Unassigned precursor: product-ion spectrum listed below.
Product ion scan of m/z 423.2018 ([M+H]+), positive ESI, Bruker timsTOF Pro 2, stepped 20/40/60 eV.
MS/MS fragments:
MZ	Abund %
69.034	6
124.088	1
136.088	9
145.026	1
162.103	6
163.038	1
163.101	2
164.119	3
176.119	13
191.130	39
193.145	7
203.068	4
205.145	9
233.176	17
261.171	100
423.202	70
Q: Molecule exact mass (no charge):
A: 422.1930
Q: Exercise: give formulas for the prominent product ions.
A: 261.171 C14H21N4O+; 233.176 C13H21N4+; 205.145 C11H17N4+; 193.145 C10H17N4+; 176.119 C10H14N3+
Q: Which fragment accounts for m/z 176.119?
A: C10H14N3+
Q: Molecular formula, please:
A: C21H25F3N4O2
Q: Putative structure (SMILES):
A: C1CC1c1nc(C2CCCN(C(=O)C(C)(C)Oc3ccc(C(F)(F)F)cc3)C2)n[nH]1
